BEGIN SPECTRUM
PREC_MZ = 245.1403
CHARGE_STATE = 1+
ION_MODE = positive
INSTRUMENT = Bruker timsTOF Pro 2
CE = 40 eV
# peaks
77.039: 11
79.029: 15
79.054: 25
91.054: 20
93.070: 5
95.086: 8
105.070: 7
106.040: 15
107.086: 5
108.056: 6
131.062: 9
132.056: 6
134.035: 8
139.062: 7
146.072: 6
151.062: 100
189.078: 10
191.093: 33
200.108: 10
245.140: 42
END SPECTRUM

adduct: [M+H]+
neutral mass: 244.1324
formula: C13H16N4O
rdbe: 8
smiles: NC(=O)c1ccc(N2CC3CC=CCC3C2)nn1
